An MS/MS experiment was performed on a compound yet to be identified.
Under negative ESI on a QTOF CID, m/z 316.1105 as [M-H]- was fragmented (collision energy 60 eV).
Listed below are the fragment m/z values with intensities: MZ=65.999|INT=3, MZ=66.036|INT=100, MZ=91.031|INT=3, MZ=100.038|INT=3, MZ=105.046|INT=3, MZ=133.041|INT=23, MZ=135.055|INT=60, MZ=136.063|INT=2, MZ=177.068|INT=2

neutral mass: 317.1176
precursor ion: C16H15FN3O3-
fragments: 135.055 C7H7N2O-; 133.041 C7H5N2O-
formula: C16H16FN3O3
rdbe: 10
groups: amide, alcohol, benzene ring, pyrimidine, aryl fluoride
smiles: O=C(NC(CO)c1cccc(F)c1)c1cc(=O)[nH]c(C2CC2)n1
